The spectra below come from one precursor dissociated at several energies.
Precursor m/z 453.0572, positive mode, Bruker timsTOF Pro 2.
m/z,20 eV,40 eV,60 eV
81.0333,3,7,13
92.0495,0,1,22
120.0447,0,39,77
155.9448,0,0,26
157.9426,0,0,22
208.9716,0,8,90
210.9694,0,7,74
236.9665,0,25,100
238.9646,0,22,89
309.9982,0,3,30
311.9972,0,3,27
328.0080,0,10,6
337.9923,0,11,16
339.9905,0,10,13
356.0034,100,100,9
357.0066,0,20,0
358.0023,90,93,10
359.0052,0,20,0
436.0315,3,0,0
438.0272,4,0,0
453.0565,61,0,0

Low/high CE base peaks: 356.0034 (C16H11BrN3O2+) / 236.9665 (C9H6BrN2O+).
Ion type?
[M+H]+
What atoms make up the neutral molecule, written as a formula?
C21H17BrN4O3
Structural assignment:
O=C(NCc1ccco1)c1ccccc1NCc1cc(=O)n2cc(Br)ccc2n1
